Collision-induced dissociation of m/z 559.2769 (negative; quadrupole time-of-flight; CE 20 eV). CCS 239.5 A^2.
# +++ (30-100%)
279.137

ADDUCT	[2M-H]-
FORMULA	C14H20N2O4
FRAGMENTS	279.137 C14H19N2O4-
